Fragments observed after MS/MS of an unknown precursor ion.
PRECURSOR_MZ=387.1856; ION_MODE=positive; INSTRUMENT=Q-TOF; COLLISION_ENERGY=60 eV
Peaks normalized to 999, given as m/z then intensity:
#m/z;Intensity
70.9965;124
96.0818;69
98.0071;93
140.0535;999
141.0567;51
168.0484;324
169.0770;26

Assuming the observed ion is [M+H]+, M is 387.1856 - 1.0073 = 386.1783 Da.
Formula: C20H26N4O2S, +1.8 ppm, RDBE 10 (one of 90 candidates at 10 ppm).
Fragment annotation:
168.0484 C8H10NOS+, loss of C12H17N3O
140.0535 C7H10NS+, loss of C13H17N3O2
98.0071 C4H4NS+, loss of C16H23N3O2
96.0818 C6H10N+, loss of C14H17N3O2S
Annotation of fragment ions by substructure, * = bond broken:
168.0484 *C(=O)c1sc(C(C)C)nc1C
140.0535 *c1sc(C(C)C)nc1C
98.0071 *c1nc(C)c(*)s1
Solution: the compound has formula C20H26N4O2S and SMILES Cc1nc(C(C)C)sc1C(=O)Nc1ccccc1N1CCC(C(N)=O)CC1.
